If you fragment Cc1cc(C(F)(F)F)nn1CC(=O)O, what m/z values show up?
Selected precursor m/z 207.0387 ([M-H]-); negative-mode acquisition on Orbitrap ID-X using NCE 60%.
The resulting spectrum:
44.9978, 3 CHO2- / 50.0032, 3 / 68.9953, 100 CF3- / 76.0188, 9 C5H2N- / 103.0298, 3 C6H3N2- / 123.0047, 4 / 123.0360, 6 C6H4FN2- / 143.0109, 3 / 143.0422, 12 C6H5F2N2-
